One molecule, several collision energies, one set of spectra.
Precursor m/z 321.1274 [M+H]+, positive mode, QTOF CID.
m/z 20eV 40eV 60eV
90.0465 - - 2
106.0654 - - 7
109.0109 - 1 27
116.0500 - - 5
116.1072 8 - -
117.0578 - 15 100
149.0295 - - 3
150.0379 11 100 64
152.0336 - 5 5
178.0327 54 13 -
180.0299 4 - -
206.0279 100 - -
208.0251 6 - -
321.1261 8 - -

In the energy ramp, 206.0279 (C10H8NO2S+) starts as the base peak and 117.0578 (C8H7N+) ends as it.
1. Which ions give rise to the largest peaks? 206.0279 C10H8NO2S+; 178.0327 C9H8NOS+; 150.0379 C8H8NS+; 117.0578 C8H7N+; 109.0109 C6H5S+
2. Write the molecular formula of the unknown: C16H20N2O3S
3. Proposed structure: CC(NC(=O)CN1C(=O)CSc2ccccc21)C1CCCO1
